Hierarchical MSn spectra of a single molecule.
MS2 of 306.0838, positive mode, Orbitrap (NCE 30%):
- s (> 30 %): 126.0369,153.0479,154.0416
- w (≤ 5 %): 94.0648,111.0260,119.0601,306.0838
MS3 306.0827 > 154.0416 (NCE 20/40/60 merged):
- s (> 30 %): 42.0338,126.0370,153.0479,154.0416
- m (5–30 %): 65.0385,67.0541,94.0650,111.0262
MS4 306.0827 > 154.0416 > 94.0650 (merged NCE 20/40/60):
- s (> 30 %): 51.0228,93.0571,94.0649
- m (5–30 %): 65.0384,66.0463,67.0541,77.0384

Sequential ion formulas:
C15H17ClN3S+ -(C7H8N2S)-> C8H9ClN+ -(C2HCl)-> C6H8N+
adduct	[M+H]+
formula	C15H16ClN3S
smiles	CC(=NNc1nc2c(s1)CCCC2)c1ccc(Cl)cc1
